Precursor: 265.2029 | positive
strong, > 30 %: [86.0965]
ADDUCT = [M+H]+
CANDIDATE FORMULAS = C14H24N4O (+2.3 ppm), C12H29N2O2P (-3.9 ppm), C7H21FN10 (+8.2 ppm); 6 CHNOPSFCl formulas within 10 ppm
FORMULA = C14H24N4O
FRAGMENTS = 86.0965 C5H12N+
RDBE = 5
SMILES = CCN(CC)CC(=O)N1CCCC1Cn1cccn1
INSTRUMENT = Bruker timsTOF Pro 2
COLLISION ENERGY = 40 eV
CCS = 157.9
